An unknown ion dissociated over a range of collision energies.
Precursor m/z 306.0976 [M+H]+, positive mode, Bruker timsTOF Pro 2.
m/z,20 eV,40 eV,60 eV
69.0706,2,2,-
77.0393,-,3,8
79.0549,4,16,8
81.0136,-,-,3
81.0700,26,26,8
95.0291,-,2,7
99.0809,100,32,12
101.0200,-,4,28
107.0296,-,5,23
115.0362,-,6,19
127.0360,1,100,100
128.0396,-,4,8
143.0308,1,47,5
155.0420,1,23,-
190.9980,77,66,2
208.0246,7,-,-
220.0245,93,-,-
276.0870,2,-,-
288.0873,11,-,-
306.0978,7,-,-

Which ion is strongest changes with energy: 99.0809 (C6H11O+) at the low end, 127.0360 (C7H5F2+) at the high end.
What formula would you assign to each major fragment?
288.0873 C13H16F2NO2S+, 220.0245 C8H8F2NO2S+, 190.9980 C7H5F2O2S+, 127.0360 C7H5F2+, 115.0362 C6H5F2+, 107.0296 C7H4F+, 99.0809 C6H11O+, 81.0700 C6H9+
Molecular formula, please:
C13H17F2NO3S
Any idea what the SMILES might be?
Cc1cc(F)c(S(=O)(=O)NCC2CCOCC2)cc1F
What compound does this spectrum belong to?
2,5-difluoro-4-methyl-N-[(oxan-4-yl)methyl]benzene-1-sulfonamide
